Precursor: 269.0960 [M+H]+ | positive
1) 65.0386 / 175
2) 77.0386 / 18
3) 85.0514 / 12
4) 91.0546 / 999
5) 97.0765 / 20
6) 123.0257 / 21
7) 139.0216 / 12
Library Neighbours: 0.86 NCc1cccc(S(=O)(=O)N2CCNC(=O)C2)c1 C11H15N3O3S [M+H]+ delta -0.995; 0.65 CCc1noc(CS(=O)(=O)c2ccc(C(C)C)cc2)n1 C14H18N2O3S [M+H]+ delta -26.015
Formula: C12H16N2O3S
Smiles: Cc1ccc(S(=O)(=O)N2CCNC(=O)CC2)cc1
Instrument: Bruker timsTOF Pro 2
Collision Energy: 60 eV
Ccs: 160.1
